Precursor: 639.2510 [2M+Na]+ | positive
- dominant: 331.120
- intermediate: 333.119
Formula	C14H20N4O2S
Precursor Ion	C28H40N8NaO4S2+
Instrument	Bruker timsTOF Pro 2
Collision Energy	20 eV
Ccs	254.5
